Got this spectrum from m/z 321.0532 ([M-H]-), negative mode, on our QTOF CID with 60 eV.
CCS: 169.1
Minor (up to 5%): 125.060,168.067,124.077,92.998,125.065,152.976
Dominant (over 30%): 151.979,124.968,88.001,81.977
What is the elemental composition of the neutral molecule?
C12H13F3N2O3S
Putative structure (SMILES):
OC(=O)C1CCC(NC(=O)c2ncsc2C(F)(F)F)CC1
What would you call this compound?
4-[5-(trifluoromethyl)-1,3-thiazole-4-amido]cyclohexane-1-carboxylic acid
